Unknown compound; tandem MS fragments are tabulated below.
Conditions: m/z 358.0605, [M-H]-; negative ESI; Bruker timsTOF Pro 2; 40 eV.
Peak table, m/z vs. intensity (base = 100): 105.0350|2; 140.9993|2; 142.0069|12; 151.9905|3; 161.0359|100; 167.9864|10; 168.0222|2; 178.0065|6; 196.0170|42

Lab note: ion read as [M-H]-, so M = 358.0605 + 1.0073 = 359.0678 Da.
Accurate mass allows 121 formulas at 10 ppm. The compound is C17H14ClN3O4 (+1.4 ppm, 12 rings plus double bonds).
The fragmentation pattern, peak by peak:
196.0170 C9H7ClNO2-, loss of C8H6N2O2
178.0065 C9H5ClNO-, loss of C8H8N2O3
167.9864 C7H3ClNO2-, loss of C10H10N2O2
161.0359 C8H5N2O2-, loss of C9H8ClNO2
151.9905 C7H3ClNO-, loss of C10H10N2O3
142.0069 C6H5ClNO-, loss of C11H8N2O3
Explained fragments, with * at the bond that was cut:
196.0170 *CCC(=O)Nc1cccc(Cl)c1O
178.0065 *CCC(=O)Nc1cccc(Cl)c1*
167.9864 *C(=O)Nc1cccc(Cl)c1O
161.0359 *n1[nH]c(=O)c2ccccc2c1=O
The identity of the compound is O=C(CCn1[nH]c(=O)c2ccccc2c1=O)Nc1cccc(Cl)c1O, formula C17H14ClN3O4.
